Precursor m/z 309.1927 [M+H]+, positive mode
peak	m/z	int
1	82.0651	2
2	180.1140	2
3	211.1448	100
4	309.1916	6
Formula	C15H24N4O3
Fragments	211.1448 C11H19N2O2+
Smiles	CCc1nc(C2CCCN2CC(=O)NCC2CCOC2)no1
Instrument	Bruker timsTOF Pro 2
Collision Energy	20 eV
Ccs	175.0
